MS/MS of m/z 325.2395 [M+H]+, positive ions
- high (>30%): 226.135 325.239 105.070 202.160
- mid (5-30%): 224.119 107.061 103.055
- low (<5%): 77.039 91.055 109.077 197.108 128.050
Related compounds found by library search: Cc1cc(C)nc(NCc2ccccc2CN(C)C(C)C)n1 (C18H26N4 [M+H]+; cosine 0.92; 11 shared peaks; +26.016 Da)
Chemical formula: C20H28N4
Major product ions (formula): 226.135 C14H16N3+; 224.119 C14H14N3+; 202.160 C14H20N+; 107.061 C6H7N2+; 105.070 C8H9+; 103.055 C8H7+; 91.055 C7H7+; 77.039 C6H5+
2D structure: Cc1cc(C)nc(NCc2ccccc2CN2CCCCCC2)n1
Molecule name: N-({2-[(azepan-1-yl)methyl]phenyl}methyl)-4,6-dimethylpyrimidin-2-amine
Instrument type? Bruker timsTOF Pro 2
CE: 20/40/60 eV combined
Collision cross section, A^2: 176.5
